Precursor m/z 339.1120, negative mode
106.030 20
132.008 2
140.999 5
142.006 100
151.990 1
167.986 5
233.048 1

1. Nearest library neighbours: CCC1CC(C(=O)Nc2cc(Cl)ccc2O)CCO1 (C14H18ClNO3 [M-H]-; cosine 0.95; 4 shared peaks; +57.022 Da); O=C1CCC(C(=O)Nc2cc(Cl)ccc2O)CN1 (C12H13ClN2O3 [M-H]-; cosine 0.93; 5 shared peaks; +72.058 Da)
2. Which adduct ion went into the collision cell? [M-H]-
3. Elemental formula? C16H21ClN2O4
4. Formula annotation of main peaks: 167.986 C7H3ClNO2-, 142.006 C6H5ClNO-, 106.030 C6H4NO-
5. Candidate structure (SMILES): C1CN(C(C)C(=O)OC)CCC1C(=O)Nc1cc(Cl)ccc1O
6. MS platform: Bruker timsTOF Pro 2
7. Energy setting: 60 eV
8. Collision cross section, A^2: 181.7
